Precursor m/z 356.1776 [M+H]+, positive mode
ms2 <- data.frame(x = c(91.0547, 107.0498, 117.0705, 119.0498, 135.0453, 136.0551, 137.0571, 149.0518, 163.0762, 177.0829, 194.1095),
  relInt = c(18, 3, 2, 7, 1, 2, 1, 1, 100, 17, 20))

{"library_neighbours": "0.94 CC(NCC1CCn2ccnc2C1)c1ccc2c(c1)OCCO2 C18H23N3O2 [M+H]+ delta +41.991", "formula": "C20H22FN3O2", "smiles": "c1(C(C)NCc2nc3c(F)cccc3n2CC)ccc2c(c1)OCCO2", "instrument": "Bruker timsTOF Pro 2", "collision_energy": "stepped 20/40/60 eV", "ccs": "174.5"}
